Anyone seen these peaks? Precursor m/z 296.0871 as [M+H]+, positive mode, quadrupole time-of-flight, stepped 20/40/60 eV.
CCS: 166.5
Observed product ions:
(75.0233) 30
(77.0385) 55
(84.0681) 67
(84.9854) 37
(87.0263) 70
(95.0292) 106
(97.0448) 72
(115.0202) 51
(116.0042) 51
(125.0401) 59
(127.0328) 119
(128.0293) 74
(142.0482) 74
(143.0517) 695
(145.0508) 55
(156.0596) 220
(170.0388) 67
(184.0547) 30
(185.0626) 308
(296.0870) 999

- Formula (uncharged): C13H14FN3O2S
- Structure, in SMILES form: CC(C)c1nnc(NC(=O)COc2ccccc2F)s1
